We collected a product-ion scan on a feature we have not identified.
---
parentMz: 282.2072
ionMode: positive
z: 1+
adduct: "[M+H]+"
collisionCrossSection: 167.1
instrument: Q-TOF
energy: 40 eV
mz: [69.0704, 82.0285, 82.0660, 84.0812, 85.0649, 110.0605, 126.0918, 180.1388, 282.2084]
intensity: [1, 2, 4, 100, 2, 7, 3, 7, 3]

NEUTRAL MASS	281.1991
FORMULA	C16H27NO3
SMILES	O=C(CCC1CC1)N1CCC(OCC2CCCO2)CC1
NAME	3-cyclopropyl-1-{4-[(oxolan-2-yl)methoxy]piperidin-1-yl}propan-1-one
